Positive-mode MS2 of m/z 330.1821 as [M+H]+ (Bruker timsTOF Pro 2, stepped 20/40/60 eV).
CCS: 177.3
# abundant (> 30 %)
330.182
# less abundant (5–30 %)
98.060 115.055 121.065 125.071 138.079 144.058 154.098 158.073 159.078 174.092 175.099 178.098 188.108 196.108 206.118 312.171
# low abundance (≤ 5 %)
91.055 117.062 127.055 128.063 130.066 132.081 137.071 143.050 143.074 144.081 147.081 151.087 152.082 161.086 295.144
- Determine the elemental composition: C18H23N3O3
- SMILES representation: c1ccc(C2CC(O)CN2Cc2nc(O)cc(CC)n2)cc1OC
